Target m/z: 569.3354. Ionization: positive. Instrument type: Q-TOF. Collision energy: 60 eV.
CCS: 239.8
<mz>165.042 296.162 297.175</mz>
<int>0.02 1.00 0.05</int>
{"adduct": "[2M+Na]+", "neutral_mass": "273.1729", "formula": "C17H23NO2", "fragments": "296.162 C17H23NNaO2+"}
